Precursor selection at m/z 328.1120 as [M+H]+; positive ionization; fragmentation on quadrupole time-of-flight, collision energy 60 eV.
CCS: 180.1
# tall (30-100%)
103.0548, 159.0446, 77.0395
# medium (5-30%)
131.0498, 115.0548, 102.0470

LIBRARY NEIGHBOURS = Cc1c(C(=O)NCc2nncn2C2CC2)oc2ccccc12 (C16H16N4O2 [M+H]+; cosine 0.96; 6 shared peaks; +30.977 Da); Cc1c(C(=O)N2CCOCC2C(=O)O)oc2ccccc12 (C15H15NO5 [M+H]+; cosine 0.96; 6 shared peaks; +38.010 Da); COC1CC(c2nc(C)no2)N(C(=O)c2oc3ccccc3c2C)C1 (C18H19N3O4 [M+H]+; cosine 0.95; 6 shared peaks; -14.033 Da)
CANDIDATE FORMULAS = C15H11F2N7 (+1.0 ppm), C17H17N3O2S (+1.8 ppm), C9H18F5N3O2S (+2.2 ppm), C15H22NO3PS (-3.3 ppm), C10H18FN3O8 (-9.4 ppm); 57 CHNOPSFCl formulas within 10 ppm
FORMULA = C17H17N3O2S
GROUPS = amide; benzene ring; piperazine; furan; thiazole
SMILES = Cc1c(C(=O)N2CCN(c3nccs3)CC2)oc2ccccc12
